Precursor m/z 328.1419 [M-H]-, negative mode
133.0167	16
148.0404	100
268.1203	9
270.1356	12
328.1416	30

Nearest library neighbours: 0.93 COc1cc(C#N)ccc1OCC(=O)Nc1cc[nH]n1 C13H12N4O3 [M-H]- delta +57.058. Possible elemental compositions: C16H19N5O3 (+1.2 ppm), C16H22ClF2N3 (+6.5 ppm), C9H24FN7OS2 (+7.3 ppm); 41 CHNOPSFCl formulas within 10 ppm. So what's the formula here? C16H19N5O3. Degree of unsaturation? 10. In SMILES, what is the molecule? COc1cc(C#N)ccc1OCC(=O)Nc1nc(C(C)C)nn1C. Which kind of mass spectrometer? Bruker timsTOF Pro 2. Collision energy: 20 eV. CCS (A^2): 254.1.
